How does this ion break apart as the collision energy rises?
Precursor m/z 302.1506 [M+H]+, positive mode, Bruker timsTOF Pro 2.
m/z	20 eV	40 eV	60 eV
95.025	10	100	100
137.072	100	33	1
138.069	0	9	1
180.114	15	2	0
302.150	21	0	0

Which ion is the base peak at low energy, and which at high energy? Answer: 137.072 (C7H9N2O+) and 95.025 (C4H3N2O+), respectively.
1. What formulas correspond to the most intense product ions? 180.114 C9H14N3O+; 137.072 C7H9N2O+; 95.025 C4H3N2O+
2. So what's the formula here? C16H19N3O3
3. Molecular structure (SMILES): c1nn(C(C)C)cc1C(=O)N1CCOc2cc(O)ccc2C1
